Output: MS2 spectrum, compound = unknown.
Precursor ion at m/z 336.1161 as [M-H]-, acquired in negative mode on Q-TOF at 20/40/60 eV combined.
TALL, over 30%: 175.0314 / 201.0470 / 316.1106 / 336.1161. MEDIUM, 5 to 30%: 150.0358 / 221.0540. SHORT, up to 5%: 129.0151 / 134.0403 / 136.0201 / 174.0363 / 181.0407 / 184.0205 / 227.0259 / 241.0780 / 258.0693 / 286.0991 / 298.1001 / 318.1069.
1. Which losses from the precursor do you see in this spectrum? FH (hydrogen fluoride) to 316.1106
2. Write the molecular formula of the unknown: C16H17F2N3O3
3. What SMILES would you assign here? CC(CO)N(C)C(=O)Nc1ccnc(Oc2ccc(F)cc2F)c1
